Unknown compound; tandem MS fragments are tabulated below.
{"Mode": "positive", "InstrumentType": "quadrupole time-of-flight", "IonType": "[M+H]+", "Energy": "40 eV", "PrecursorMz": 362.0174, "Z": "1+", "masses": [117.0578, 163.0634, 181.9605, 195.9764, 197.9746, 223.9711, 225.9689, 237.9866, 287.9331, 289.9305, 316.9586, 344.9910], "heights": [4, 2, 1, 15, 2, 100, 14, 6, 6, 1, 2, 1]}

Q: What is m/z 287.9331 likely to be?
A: C9H7BrNO3S+
Q: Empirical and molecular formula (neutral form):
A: C12H16BrN3O3S
Q: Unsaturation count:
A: 6
Q: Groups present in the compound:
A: lactam, primary amine, sulfonamide, benzene ring, aryl bromide
Q: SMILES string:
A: NCCCNS(=O)(=O)c1cc2c(cc1Br)CCC(=O)N2
